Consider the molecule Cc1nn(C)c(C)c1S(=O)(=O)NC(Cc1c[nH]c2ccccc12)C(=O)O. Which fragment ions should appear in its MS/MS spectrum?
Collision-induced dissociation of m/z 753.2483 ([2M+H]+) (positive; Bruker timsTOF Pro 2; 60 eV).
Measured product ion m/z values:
ABUNDANT: m/z 173.038, 159.092
LESS ABUNDANT: m/z 203.081, 157.076, 146.060, 130.065, 111.093
Ion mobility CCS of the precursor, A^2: 248.3
